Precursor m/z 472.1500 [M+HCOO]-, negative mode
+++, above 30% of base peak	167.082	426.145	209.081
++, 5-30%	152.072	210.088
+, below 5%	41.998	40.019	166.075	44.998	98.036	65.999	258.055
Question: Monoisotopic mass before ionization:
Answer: 427.1519
Question: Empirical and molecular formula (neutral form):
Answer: C20H21F4N3O3
Question: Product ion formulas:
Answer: 426.145 C20H20F4N3O3-, 167.082 C8H11N2O2-, 152.072 C8H10NO2-
Question: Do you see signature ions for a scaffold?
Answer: 41.998 = cyanate
Question: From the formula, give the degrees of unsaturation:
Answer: 10
Question: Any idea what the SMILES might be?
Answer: O=C(NCC1(c2cc(F)cc(C(F)(F)F)c2)CC1)Nc1cc(C2CCOCC2)on1
Question: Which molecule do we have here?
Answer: 3-({1-[3-fluoro-5-(trifluoromethyl)phenyl]cyclopropyl}methyl)-1-[5-(oxan-4-yl)-1,2-oxazol-3-yl]urea
Question: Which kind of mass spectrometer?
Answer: Orbitrap ID-X, MSn scans merged into one pseudo-MS2
Question: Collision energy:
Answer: NCE 15/20/40/60 merged
